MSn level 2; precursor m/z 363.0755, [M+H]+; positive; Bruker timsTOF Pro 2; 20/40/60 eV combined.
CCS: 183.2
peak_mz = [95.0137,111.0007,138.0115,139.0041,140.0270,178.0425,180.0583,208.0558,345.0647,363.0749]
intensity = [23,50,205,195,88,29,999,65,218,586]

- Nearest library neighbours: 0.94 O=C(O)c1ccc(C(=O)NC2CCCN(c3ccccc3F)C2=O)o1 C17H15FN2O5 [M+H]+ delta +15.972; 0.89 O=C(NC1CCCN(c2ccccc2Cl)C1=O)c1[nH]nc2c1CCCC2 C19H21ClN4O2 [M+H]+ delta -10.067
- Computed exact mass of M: 362.0669
- MolecularFormula: C17H15ClN2O5
- Notes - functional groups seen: carboxylic acid; amide; lactam; benzene ring; furan; aryl chloride
- Annotation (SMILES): c1cc(C(=O)NC2CCCN(c3ccccc3Cl)C2=O)oc1C(=O)O
